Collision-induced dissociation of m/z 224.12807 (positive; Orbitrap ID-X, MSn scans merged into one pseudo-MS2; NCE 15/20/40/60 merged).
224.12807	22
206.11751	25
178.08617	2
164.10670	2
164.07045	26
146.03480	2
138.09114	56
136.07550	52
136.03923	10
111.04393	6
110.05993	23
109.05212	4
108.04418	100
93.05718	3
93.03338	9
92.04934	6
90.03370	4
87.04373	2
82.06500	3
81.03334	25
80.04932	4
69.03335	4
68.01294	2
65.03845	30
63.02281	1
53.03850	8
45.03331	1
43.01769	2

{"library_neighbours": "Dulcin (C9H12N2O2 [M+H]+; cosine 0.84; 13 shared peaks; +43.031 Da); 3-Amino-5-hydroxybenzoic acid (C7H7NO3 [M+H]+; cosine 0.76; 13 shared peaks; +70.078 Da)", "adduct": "[M+H]+", "formula": "C12H17NO3", "fragments": "206.11751 C12H16NO2+; 164.07045 C9H10NO2+; 138.09114 C8H12NO+; 136.07550 C8H10NO+; 136.03923 C7H6NO2+; 110.05993 C6H8NO+; 108.04418 C6H6NO+; 65.03845 C5H5+", "smiles": "CCOc1ccc(NC(=O)CC(C)O)cc1", "name": "Bucetin"}
